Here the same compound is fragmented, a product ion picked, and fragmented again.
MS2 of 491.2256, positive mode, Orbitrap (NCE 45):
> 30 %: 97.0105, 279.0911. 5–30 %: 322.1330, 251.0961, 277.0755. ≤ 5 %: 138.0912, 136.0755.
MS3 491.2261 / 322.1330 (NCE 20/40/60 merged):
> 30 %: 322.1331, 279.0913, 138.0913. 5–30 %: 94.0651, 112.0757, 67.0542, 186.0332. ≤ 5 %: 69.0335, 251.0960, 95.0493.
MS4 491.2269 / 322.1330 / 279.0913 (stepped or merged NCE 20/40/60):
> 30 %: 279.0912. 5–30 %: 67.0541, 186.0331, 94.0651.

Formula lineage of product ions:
C23H35N6O2S2+, minus C9H15NS gives C14H20N5O2S+, minus C2H5N gives C12H15N4O2S+
adduct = [M+H]+
formula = C23H34N6O2S2
smiles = CCCCN(CCNC(=O)C1CCCN(c2nnc(N3CCCC3=O)s2)C1)Cc1cccs1
